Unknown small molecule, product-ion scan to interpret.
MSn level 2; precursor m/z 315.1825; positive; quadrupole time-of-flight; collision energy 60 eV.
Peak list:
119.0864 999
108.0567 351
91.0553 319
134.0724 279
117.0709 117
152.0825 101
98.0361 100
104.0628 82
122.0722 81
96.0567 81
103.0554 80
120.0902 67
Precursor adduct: [M+H]+. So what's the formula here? C17H22N4O2. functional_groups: amide; benzene ring. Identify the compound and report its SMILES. Cc1ccc(CC(=O)NCC2CCC(c3ncn[nH]3)O2)cc1C.
